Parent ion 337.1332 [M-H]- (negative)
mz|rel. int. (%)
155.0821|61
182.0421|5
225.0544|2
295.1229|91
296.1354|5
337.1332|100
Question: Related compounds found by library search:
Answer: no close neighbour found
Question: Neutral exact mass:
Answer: 338.1413
Question: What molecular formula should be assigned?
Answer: C15H22N4O3S
Question: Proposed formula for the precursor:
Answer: C15H21N4O3S-
Question: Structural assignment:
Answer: CCCC1(C)NC(=O)N(Cc2csc(N(CC)C(C)=O)n2)C1=O
Question: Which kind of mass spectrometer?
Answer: Bruker timsTOF Pro 2
Question: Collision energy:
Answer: 20 eV
Question: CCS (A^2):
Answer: 184.3
